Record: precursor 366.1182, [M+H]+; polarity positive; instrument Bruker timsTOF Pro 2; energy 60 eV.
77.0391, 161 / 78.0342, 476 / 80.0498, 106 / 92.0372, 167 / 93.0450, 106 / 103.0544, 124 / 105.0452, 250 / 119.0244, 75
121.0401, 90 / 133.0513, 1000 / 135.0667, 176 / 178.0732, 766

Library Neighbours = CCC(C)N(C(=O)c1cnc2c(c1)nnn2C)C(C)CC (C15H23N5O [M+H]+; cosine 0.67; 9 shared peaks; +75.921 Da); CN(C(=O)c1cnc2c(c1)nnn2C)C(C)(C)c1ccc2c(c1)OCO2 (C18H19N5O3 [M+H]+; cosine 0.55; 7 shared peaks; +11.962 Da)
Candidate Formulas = C16H14F3N5O2 (+2.6 ppm), C10H17ClFN9O3 (-4.8 ppm), C9H19F3N5O5P (+9.1 ppm); 104 CHNOPSFCl formulas within 10 ppm
Formula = C16H14F3N5O2
Fragments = 135.0667 C6H7N4+, 133.0513 C6H5N4+, 77.0391 C6H5+
Smiles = CC(NC(=O)c1cnc2c(c1)nnn2C)c1ccc(OC(F)(F)F)cc1
